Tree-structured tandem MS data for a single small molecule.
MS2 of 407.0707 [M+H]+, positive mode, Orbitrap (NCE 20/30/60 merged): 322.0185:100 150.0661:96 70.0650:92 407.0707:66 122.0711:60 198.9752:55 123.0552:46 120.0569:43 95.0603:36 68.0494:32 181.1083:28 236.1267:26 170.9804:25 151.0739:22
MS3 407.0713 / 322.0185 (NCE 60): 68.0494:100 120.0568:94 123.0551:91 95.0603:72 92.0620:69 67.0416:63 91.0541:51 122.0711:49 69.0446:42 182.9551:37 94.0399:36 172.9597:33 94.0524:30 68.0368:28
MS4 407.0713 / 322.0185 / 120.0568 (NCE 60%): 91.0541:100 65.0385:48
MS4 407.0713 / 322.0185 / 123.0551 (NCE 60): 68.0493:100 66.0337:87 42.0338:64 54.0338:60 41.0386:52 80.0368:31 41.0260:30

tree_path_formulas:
C17H20BrN4O3+, minus C4H7NO gives C13H13BrN3O2+, minus C5H5BrN3O gives C8H8O+
C17H20BrN4O3+, minus C4H7NO gives C13H13BrN3O2+, minus C7H6BrNO gives C6H7N2O+
Question: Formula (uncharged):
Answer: C17H19BrN4O3
Question: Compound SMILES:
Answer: CC(Oc1ccc(Br)cc1)C(=O)Nc1cnn(CC(=O)NC2CC2)c1
